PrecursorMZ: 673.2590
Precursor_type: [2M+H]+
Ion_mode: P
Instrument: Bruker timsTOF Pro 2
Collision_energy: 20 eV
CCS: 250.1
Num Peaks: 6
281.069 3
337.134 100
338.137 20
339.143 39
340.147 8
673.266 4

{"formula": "C15H20N4O3S", "rdbe": "8"}
